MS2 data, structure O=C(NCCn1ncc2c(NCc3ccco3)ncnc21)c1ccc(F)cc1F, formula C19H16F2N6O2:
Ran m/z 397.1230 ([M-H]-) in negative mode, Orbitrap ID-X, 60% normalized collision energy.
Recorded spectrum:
315.079	3
214.072	32 C10H8N5O-
203.067	7
170.046	3 C8H4N5-
160.062	21 C7H6N5-
158.046	10 C7H4N5-
146.046	7 C6H4N5-
134.046	100 C5H4N5-
133.038	42 C5H3N5-
132.031	8 C5H2N5-
119.035	5 C5H3N4-
113.020	23 C6H3F2-
107.035	18
106.028	27
93.014	28 C6H2F-
92.025	5
90.009	2
67.018	5 C4H3O-
65.014	4
41.998	35 CNO-
